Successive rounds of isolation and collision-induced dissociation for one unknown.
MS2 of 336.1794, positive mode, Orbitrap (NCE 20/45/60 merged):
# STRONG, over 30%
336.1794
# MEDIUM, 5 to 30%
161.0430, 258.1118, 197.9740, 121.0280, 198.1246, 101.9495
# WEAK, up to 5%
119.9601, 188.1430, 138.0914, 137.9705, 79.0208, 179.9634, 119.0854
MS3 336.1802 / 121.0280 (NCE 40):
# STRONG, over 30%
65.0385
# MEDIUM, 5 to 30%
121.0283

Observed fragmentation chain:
C17H23N5NaO+, minus C12H20N2Na gives C5H3N3O+
- What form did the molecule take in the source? [M+Na]+
- Deduce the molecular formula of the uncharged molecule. C17H23N5O
- Propose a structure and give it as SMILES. Cc1ccc(C2CCN(C(=O)Nc3nc(C)n(C)n3)C2)c(C)c1
